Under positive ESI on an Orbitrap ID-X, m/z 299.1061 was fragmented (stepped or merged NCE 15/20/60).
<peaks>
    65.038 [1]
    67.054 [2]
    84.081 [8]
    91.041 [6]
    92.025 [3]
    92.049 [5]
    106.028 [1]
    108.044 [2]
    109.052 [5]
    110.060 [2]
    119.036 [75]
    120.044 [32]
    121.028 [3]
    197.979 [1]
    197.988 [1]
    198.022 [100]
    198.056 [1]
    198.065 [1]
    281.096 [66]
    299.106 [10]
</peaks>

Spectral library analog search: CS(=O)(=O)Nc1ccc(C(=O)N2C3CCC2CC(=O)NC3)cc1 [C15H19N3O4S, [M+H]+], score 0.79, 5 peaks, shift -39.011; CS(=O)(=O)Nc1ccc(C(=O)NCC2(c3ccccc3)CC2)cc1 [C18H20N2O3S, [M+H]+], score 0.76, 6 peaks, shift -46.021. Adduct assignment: [M+H]+. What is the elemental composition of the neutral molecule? C13H18N2O4S. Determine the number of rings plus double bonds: 6. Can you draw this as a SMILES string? CS(=O)(=O)Nc1ccc(C(=O)NCC2(O)CCC2)cc1.
